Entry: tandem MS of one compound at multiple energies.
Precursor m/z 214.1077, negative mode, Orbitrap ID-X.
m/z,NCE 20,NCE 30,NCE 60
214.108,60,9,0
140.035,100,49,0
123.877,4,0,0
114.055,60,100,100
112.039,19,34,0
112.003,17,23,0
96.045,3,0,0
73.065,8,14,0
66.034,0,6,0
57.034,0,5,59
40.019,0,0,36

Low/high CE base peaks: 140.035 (C6H6NO3-) / 114.055 (C5H8NO2-).
So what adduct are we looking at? [M-H]-. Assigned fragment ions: 140.035 C6H6NO3-, 114.055 C5H8NO2-, 112.039 C5H6NO2-, 112.003 C4H2NO3-, 73.065 C4H9O-, 40.019 C2H2N-. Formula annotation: C10H17NO4. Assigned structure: CC(C)(C)OC(=O)N1CCCC1C(=O)O. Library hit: N-Boc-D-proline.
